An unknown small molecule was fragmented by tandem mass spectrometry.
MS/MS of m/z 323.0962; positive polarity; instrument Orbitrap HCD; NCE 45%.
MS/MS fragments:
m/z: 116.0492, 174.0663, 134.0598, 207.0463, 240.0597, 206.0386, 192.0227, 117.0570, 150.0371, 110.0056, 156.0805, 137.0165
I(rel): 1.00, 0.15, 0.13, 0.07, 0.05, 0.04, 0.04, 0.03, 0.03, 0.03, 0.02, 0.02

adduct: [M+H]+
neutral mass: 322.0888
formula: C17H14N4OS
smiles: N#Cc1ccccc1Cn1nc(-c2cccs2)n(C2CC2)c1=O
